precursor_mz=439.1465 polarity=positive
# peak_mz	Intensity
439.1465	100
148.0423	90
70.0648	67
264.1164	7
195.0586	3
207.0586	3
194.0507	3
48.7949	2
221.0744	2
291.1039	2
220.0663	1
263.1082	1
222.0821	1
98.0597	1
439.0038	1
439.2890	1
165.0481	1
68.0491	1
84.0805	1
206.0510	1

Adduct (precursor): [M+H]+. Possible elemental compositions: C15H22F3N6O4P (0.0 ppm), C19H26N4O4S2 (-0.7 ppm), C15H23FN4O10 (-1.4 ppm), C15H26ClF3N2O7 (+2.6 ppm), C19H23FN4O5S (+4.3 ppm); 132 CHNOPSFCl formulas within 5 ppm. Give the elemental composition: C19H26N4O4S2. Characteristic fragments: 70.0648 = pyrrolinium (proline/pyrrolidine immonium). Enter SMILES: COc1ccc(C)c2sc(N3CCN(C(=O)C4CCCN4S(C)(=O)=O)CC3)nc12. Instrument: Orbitrap ID-X. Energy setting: stepped or merged NCE 20/45/60.
